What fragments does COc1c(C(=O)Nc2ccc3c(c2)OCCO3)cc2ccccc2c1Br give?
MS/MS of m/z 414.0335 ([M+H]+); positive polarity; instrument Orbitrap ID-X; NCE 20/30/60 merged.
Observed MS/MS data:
128.0618; 9 C10H8+ | 155.0488; 3 C11H7O+ | 156.0566; 12 C11H8O+ | 169.0283; 2 | 219.9517; 5 C10H5BrO+ | 247.9467; 3 C11H5BrO2+ | 262.9701; 100 C12H8BrO2+ | 265.9572; 27 | 414.0334; 12 C20H17BrNO4+
